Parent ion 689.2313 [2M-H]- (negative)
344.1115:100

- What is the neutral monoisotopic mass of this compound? 345.1188
- From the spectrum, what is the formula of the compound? C16H18F3NO4
- Formula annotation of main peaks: 344.1115 C16H17F3NO4-
- Instrument: Bruker timsTOF Pro 2
- Which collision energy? 20 eV
- Collision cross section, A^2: 246.5
